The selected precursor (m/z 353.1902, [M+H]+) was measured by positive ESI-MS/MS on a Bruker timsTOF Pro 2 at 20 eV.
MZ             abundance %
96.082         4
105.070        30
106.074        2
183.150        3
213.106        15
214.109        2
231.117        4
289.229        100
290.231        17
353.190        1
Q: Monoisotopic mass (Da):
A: 352.1821
Q: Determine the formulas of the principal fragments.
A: 213.106 C10H17N2OS+; 105.070 C8H9+; 96.082 C6H10N+
Q: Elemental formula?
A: C18H28N2O3S
Q: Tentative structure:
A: Cc1cccc(CS(=O)(=O)N2CCCC(CNC(=O)C(C)C)C2)c1
Q: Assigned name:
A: 2-methyl-N-({1-[(3-methylphenyl)methanesulfonyl]piperidin-3-yl}methyl)propanamide
